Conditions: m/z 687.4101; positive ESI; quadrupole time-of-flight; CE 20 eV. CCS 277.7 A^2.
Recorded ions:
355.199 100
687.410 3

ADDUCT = [2M+Na]+
FORMULA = C19H28N2O3
FRAGMENTS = 355.199 C19H28N2NaO3+
